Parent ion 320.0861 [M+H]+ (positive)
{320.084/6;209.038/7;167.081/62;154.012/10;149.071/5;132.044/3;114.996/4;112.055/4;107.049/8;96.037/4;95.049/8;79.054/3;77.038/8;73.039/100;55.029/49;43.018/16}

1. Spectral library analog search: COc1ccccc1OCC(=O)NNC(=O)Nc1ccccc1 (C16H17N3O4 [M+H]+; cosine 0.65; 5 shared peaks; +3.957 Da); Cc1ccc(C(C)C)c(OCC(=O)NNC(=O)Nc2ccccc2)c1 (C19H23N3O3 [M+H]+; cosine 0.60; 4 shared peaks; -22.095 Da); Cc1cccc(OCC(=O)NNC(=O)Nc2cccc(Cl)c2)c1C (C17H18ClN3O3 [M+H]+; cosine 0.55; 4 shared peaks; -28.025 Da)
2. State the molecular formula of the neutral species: C15H14FN3O2S
3. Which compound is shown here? N-(4-fluorophenyl)-2-(phenoxyacetyl)hydrazinecarbothioamide
4. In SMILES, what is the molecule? C(=O)(COc1ccccc1)NNC(=S)Nc1ccc(F)cc1
5. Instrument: Orbitrap ID-X, MSn scans merged into one pseudo-MS2
6. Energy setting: NCE 15/20/40/60 merged
